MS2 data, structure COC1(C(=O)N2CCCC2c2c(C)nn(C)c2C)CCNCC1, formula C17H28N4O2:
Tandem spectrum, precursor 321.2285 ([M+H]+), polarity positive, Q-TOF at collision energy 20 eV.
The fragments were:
strong (>30%): 110.0601 [C6H8NO+] 114.0918 [C6H12NO+] 180.1504 [C10H18N3+] 321.2289 [C17H29N4O2+]
medium (5-30%): 142.0868 [C7H12NO2+] 192.1503 [C11H18N3+] 289.2028 [C16H25N4O+]
Collision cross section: 176.3
